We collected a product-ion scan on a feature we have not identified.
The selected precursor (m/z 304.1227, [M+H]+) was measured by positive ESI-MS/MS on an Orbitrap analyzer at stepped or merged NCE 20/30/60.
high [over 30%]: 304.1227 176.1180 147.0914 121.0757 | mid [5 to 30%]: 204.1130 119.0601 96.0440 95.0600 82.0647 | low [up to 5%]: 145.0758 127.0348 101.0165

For [M+H]+ the neutral molecule weighs 304.1227 - 1.0073 = 303.1154.
18 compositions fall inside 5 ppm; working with C14H17N5OS (+0.1 ppm; RDBE 9).
Sub-formulas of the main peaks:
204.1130 C11H14N3O+, loss of C3H4N2S
176.1180 C10H14N3+, loss of C4H4N2OS
147.0914 C9H11N2+, loss of C5H7N3OS
145.0758 C9H9N2+, loss of C5H9N3OS
121.0757 C7H9N2+, loss of C7H9N3OS
119.0601 C7H7N2+, loss of C7H11N3OS
96.0440 C5H6NO+, loss of C9H12N4S
95.0600 C5H7N2+, loss of C9H11N3OS
82.0647 C5H8N+, loss of C9H10N4OS
What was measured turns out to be O=C(CN1CCN(c2ccccn2)CC1)Nc1nccs1, i.e. C14H17N5OS.
